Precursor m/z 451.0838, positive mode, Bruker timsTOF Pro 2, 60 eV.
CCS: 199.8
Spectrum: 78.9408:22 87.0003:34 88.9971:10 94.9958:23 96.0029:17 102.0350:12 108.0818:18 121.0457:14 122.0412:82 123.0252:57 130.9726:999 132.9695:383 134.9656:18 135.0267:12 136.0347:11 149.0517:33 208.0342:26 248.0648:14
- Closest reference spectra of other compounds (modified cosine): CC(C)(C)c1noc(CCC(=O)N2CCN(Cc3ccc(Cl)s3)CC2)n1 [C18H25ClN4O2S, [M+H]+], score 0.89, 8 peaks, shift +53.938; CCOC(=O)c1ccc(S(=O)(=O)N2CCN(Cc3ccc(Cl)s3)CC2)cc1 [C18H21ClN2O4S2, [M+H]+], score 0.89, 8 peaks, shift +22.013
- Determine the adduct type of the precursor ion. [M+H]+
- Candidate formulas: C24H19Cl2F3O (0.0 ppm), C20H20ClFN4OS2 (+3.1 ppm), C21H21ClFN2O2PS (+7.0 ppm), C22H23ClO4S2 (+8.7 ppm); 387 CHNOPSFCl formulas within 10 ppm
- Based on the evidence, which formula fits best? C20H20ClFN4OS2
- Translate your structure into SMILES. CCN(Cc1ccc(Cl)s1)C(=O)CSc1nnc(-c2ccccc2F)n1C1CC1
